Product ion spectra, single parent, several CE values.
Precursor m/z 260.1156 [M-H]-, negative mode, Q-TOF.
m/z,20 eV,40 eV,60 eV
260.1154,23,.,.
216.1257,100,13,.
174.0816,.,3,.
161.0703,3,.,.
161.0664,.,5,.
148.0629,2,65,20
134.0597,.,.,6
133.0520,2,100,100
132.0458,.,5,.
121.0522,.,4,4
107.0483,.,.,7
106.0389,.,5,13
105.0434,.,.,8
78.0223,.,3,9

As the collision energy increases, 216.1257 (C11H14N5-) gives way to 133.0520 (C6H5N4-) as the dominant ion.
Neutral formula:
C12H15N5O2
Proposed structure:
O=C(O)C1CCCN(c2ccc3nc(C)nn3n2)C1
Compound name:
1-{2-methyl-[1,2,4]triazolo[1,5-b]pyridazin-6-yl}piperidine-3-carboxylic acid
